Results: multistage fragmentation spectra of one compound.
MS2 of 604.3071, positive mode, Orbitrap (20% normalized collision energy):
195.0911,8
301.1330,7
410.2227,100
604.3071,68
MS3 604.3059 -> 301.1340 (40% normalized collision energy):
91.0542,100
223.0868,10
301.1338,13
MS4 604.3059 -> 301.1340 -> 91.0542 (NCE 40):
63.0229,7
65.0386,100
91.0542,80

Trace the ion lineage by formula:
C40H38N5O+ -(C20H21N3)-> C20H17N2O+ -(C13H10N2O)-> C7H7+
ADDUCT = [M+H]+
FORMULA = C40H37N5O
CLASS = Benzimidazoles / Phenylbenzimidazoles
SMILES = c1ccc(Cn2c(-c3ccc(OCC(C4CCNCC4)n4c(-c5ccccc5)nc5ccccc54)cc3)nc3ccccc32)cc1
NAME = Deltarasin
